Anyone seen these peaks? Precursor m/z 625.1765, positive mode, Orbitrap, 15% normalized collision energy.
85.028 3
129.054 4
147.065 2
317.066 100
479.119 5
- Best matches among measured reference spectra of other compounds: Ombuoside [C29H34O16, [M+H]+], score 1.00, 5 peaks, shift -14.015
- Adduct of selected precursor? [M+H]+
- State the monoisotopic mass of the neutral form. 624.1690
- Which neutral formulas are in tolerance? C16H30ClF5N8O10 (-0.2 ppm), C28H32O16 (+0.3 ppm), C22H28N10O10S (-2.9 ppm), C22H39ClF5O8PS (-3.2 ppm), C21H28F3N8O9P (+3.7 ppm); 530 CHNOPSFCl formulas within 5 ppm
- What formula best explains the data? C28H32O16
- Which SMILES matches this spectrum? COc1cc(-c2oc3cc(O)cc(O)c3c(=O)c2OC2OC(CO)C(O)C(O)C2OC2OC(C)C(O)C(O)C2O)ccc1O
- State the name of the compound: Isorhamnetin 3-neohesperidoside
- Organisms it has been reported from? Calendula officinalis, Zea mays
